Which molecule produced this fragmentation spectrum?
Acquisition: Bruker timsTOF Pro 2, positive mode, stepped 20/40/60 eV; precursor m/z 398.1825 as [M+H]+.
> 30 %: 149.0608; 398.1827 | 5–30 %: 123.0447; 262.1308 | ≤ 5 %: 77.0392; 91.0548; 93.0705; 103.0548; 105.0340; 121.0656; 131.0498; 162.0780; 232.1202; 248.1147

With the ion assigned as [M+H]+, the free molecule has mass 398.1825 - 1.0073 = 397.1752.
86 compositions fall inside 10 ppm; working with C20H23N5O4 (+0.6 ppm; RDBE 12).
Observed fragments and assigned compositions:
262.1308 C12H16N5O2+, loss of C8H8O2
149.0608 C9H9O2+, loss of C11H15N5O2
123.0447 C7H7O2+, loss of C13H17N5O2
121.0656 C8H9O+, loss of C12H15N5O3
77.0392 C6H5+, loss of C14H19N5O4; phenyl
Portions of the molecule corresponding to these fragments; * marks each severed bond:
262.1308 *CN(C)c1ncnc2c1ncn2CC1(CO)COC1
149.0608 *Cc1ccc2c(c1)OCCO2
Here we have {3-[(6-{[(2,3-dihydro-1,4-benzodioxin-6-yl)methyl](methyl)amino}-9H-purin-9-yl)methyl]oxetan-3-yl}methanol, C20H23N5O4, whose SMILES is CN(Cc1ccc2c(c1)OCCO2)c1ncnc2c1ncn2CC1(CO)COC1.
